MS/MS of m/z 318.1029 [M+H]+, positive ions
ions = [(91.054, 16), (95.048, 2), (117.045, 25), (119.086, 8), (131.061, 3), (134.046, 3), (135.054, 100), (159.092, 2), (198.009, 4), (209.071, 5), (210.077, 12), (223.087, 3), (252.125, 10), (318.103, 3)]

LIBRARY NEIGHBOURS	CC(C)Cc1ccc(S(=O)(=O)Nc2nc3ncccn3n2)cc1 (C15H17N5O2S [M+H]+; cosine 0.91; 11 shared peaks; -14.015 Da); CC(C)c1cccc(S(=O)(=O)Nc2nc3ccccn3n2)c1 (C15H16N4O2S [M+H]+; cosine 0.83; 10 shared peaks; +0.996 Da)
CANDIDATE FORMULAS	C14H15N5O2S (+3.1 ppm), C16H13F2N3O2 (-6.2 ppm), C11H13F2N5O4 (+6.5 ppm), C9H13F2N9S (-8.3 ppm), C19H15N3S (-9.6 ppm); 57 CHNOPSFCl formulas within 10 ppm
FORMULA	C14H15N5O2S
PRECURSOR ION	C14H16N5O2S+
FRAGMENTS	198.009 C5H4N5O2S+, 134.046 C5H4N5+, 119.086 C9H11+, 91.054 C7H7+
DIAGNOSTIC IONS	91.054 = benzyl/tropylium
GROUPS	sulfonamide, benzene ring, pyrimidine
SMILES	CCCc1ccc(S(=O)(=O)Nc2nc3ncccn3n2)cc1
INSTRUMENT	Bruker timsTOF Pro 2
COLLISION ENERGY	40 eV
CCS	175.9
